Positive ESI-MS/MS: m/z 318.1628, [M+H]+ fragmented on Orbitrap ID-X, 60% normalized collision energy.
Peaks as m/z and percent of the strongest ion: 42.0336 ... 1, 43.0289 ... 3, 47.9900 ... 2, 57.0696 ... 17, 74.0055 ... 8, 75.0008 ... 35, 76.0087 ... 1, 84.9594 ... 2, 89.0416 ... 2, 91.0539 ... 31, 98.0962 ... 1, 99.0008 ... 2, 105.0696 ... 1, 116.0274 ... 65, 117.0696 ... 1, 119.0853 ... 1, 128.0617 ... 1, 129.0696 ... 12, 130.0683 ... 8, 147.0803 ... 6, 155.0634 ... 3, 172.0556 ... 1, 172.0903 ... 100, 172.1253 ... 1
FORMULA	C17H23N3OS
GROUPS	amide, benzene ring
SMILES	CC(C)(C)Cc1nnc(NC(=O)CCCc2ccccc2)s1
NAME	N-[5-(2,2-dimethylpropyl)-1,3,4-thiadiazol-2-yl]-4-phenylbutanamide
